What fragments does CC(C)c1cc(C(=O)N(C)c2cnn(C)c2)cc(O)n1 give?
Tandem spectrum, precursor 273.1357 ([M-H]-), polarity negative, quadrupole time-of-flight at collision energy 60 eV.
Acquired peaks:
s (> 30 %): m/z 161.0721 [C9H9N2O-]
m (5–30 %): m/z 94.0293 [C5H4NO-],108.0820 [C7H10N-],119.0240 [C6H3N2O-],121.0530,133.0411 [C7H5N2O-],134.0608 [C8H8NO-],135.0687,159.0563 [C9H7N2O-],174.0430,175.0877 [C10H11N2O-],189.0672
CCS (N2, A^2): 170.0
